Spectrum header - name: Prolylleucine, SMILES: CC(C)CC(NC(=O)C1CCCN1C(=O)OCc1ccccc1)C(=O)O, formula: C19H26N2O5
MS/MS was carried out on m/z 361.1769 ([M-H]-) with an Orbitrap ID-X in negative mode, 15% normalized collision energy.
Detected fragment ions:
253.118:100[C12H17N2O4-] 361.175:8[C19H25N2O5-] 139.051:7[C6H7N2O2-] 209.129:3[C11H17N2O2-]
